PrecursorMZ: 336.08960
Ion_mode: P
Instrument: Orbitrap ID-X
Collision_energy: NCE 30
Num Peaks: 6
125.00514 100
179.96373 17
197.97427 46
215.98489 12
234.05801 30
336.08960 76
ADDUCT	[M+Na]+
FORMULA	C15H15N5OS
SMILES	O=C(Cc1ccsc1)NCCn1ccc(-c2cnccn2)n1
